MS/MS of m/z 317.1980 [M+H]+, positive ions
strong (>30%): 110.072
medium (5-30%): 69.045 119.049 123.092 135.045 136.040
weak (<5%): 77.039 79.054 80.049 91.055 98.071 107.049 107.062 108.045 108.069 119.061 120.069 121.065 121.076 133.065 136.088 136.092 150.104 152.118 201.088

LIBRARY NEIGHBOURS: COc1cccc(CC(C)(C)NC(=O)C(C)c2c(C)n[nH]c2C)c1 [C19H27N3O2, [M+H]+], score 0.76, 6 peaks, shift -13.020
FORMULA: C17H24N4O2
FRAGMENTS: 135.045 C8H7O2+; 119.049 C8H7O+; 110.072 C5H8N3+; 98.071 C4H8N3+; 91.055 C7H7+; 80.049 C5H6N+
SMILES: Cc1ccc(OCc2nnc(C)n2C)c(C(=O)NCC(C)C)c1
INSTRUMENT: Bruker timsTOF Pro 2
COLLISION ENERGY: 60 eV
CCS: 182.9
